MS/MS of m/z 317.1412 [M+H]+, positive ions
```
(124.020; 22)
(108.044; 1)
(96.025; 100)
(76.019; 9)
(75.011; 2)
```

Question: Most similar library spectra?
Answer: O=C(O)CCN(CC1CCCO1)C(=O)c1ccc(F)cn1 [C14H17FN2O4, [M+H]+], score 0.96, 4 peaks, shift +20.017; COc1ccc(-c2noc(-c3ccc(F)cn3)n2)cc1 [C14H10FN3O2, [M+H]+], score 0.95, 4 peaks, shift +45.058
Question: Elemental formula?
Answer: C16H17FN4O2
Question: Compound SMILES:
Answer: O=C(Nc1ccc(CN2CCOCC2)cn1)c1cncc(F)c1
Question: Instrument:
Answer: Bruker timsTOF Pro 2
Question: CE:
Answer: 60 eV
Question: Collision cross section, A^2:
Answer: 181.6
